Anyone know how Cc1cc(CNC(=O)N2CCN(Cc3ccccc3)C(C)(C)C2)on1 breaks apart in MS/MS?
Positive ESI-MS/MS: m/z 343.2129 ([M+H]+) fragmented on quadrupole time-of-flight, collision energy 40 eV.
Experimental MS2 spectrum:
236.1407=42
205.1711=33
162.1287=2
153.1032=21
141.1029=39
134.0973=49
113.1080=2
100.1125=13
98.0969=25
96.0450=31
91.0548=100
81.0701=2
Ion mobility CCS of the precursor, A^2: 180.0
